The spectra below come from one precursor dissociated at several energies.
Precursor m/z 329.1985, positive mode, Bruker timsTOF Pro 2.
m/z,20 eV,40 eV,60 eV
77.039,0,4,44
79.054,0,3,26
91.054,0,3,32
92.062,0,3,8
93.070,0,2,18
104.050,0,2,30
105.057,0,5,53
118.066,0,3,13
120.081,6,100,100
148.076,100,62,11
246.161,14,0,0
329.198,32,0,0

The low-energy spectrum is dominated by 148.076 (C9H10NO+), the high-energy spectrum by 120.081 (C8H10N+).
ADDUCT	[M+H]+
FORMULA	C18H24N4O2
NAME	N,N-dimethyl-3-{4-[(5-methyl-1,2-oxazol-3-yl)methyl]piperazine-1-carbonyl}aniline
SMILES	c1(N(C)C)cccc(C(=O)N2CCN(Cc3cc(C)on3)CC2)c1
